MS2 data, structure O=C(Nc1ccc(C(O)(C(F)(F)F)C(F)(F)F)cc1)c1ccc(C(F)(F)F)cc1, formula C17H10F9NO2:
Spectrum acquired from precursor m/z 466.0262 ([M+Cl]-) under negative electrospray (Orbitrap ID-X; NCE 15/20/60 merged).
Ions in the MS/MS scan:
(430.048, 100); (360.045, 50); (284.014, 3); (264.063, 4);
(214.012, 7); (189.017, 2); (145.027, 18); (68.996, 5)
